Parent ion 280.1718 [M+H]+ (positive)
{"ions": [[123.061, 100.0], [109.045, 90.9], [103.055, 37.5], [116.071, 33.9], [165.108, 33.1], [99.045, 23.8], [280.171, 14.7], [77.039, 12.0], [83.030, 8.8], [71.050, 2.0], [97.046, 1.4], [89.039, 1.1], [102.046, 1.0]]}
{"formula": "C16H22FNO2", "diagnostic_ions": "109.045 = fluorobenzyl", "groups": "amide, benzene ring, aryl fluoride", "smiles": "CC(C)(C)C(NC(=O)C1CCOC1)c1cccc(F)c1", "name": "N-[1-(3-fluorophenyl)-2,2-dimethylpropyl]oxolane-3-carboxamide", "instrument": "Bruker timsTOF Pro 2", "collision_energy": "stepped 20/40/60 eV", "ccs": "166.6"}
